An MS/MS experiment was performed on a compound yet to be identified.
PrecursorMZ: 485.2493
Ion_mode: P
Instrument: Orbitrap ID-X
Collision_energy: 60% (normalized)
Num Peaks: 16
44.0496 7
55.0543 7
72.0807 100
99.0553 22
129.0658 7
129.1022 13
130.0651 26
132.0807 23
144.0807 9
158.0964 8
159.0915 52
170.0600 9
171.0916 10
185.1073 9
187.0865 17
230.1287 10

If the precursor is [M+H]+, then M = 485.2493 - 1.0073 = 484.2420 Da.
Considering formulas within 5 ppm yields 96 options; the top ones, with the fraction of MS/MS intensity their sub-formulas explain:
C18H33N10O4P -0.7 ppm, 100%
C24H35ClF2N4O2 +0.7 ppm, 100%
C19H33ClN10O3 -1.1 ppm, 100%
C23H35F2N4O3P +1.1 ppm, 100%
C24H32N6O5 -2.9 ppm, 100%
Candidate C24H32N6O5 preferred (-2.9 ppm, RDBE 12); candidates such as C18H33N10O4P achieve the same coverage only with more heteroatom kinds.
Peak-by-peak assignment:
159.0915 C10H11N2+, loss of C14H22N4O5; tryptophan immonium
132.0807 C9H10N+, loss of C15H23N5O5
130.0651 C9H8N+, loss of C15H25N5O5; indolylmethyl (quinolinium)
72.0807 C4H10N+, loss of C20H23N5O5; valine immonium
Cleaved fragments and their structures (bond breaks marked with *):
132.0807 *Cc1c[nH]c2ccccc12
130.0651 *Cc1c[nH]c2ccccc12
Confirmed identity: Segetalin b, C24H32N6O5, CC1NC(=O)C(Cc2c[nH]c3ccccc23)NC(=O)C(C)NC(=O)C(C(C)C)NC(=O)CNC1=O
Predicted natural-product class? Amino acids and Peptides; Oligopeptides
Best-documented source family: Caryophyllaceae
